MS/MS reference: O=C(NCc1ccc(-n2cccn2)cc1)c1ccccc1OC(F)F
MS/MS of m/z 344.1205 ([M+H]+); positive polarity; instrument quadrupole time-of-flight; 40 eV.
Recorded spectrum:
#m/z	RelativeIntensity	Ion
103.0548	0.02
127.0551	0.03	C7H8FO+
128.0624	0.07
130.0658	0.08
145.0767	0.03
157.0769	1.00
171.0258	0.04	C8H5F2O2+
